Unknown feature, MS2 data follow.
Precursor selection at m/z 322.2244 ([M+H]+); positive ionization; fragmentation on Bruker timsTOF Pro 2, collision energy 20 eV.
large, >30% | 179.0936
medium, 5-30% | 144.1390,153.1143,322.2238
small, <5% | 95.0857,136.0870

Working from [M+H]+: M = 322.2244 - 1.0073 = 321.2171 Da.
Mass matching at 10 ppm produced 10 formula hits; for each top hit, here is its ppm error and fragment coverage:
C13H28FN5O3 -1.5 ppm, 99%
C16H27N5O2 +2.0 ppm, 100%
C14H32N3O3P -3.1 ppm, 99%
Best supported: C16H27N5O2, mass error +2.0 ppm, RDBE 6.
Identify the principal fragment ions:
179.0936 C8H11N4O+, loss of C8H17NO
153.1143 C7H13N4+, loss of C9H15NO2
144.1390 C8H18NO+, loss of C8H10N4O
Fragment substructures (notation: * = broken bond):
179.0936 *C(=O)NCCc1nnc2n1CCC2
153.1143 *NCCc1nnc2n1CCC2
144.1390 *NCC1(CCOC)CCC1
Taken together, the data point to COCCC1(CNC(=O)NCCc2nnc3n2CCC3)CCC1 (C16H27N5O2).
